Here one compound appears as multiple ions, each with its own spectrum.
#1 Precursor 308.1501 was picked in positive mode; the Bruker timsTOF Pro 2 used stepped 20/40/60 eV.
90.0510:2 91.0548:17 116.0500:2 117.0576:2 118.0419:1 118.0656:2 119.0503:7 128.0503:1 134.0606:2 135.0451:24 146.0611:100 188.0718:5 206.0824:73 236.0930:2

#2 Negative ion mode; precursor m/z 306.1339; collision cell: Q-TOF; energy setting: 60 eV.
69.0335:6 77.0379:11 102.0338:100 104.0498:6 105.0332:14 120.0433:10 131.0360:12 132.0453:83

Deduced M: 307.1428 from 308.1501 as [M+H]+; 307.1412 from 306.1339 as [M-H]-.
1. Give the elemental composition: C16H21NO5
2. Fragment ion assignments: from the [M+H]+ precursor, 206.0824 C11H12NO3+; 146.0611 C9H8NO+; 135.0451 C8H7O2+; 119.0503 C8H7O+; 91.0548 C7H7+
3. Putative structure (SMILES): c1cccc(COC2CCOCC2)c1C(=O)NCCC(=O)O
